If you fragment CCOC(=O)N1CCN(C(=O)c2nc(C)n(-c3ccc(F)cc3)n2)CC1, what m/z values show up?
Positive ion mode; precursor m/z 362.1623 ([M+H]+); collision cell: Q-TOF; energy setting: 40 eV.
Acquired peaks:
Peak m/z|Abund
316.120|30
290.142|28
247.099|87
204.058|999
203.073|43
135.036|123
CCS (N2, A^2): 189.5
